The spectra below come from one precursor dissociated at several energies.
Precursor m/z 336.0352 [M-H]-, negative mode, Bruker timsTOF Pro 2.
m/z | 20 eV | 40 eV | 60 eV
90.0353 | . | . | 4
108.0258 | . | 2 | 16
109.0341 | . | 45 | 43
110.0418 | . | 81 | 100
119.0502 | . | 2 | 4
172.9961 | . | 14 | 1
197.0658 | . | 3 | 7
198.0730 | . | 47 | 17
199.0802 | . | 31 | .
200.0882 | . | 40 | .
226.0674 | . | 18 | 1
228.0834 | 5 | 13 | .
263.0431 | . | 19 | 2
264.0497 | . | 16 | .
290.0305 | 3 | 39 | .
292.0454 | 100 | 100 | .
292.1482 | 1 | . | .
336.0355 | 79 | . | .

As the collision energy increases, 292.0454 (C14H11FNO3S-) gives way to 110.0418 (C6H5FN-) as the dominant ion.
1. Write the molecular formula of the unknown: C15H12FNO5S
2. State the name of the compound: 2-(1,3-dihydro-2-benzofuran-5-sulfonamido)-5-fluorobenzoic acid
3. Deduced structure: O=C(O)c1cc(F)ccc1NS(=O)(=O)c1ccc2c(c1)COC2
